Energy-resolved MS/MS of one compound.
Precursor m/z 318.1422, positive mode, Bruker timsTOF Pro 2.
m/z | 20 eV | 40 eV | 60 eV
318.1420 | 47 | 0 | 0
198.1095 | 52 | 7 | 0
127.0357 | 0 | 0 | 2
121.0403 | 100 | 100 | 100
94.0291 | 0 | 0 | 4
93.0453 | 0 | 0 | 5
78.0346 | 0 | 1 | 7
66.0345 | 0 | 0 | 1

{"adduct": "[M+H]+", "fragments": "198.1095 C11H14F2N+, 121.0403 C6H5N2O+", "formula": "C17H17F2N3O", "name": "4-(3,4-difluorophenyl)-N-(pyridin-3-yl)piperidine-1-carboxamide", "smiles": "O=C(Nc1cccnc1)N1CCC(c2ccc(F)c(F)c2)CC1"}
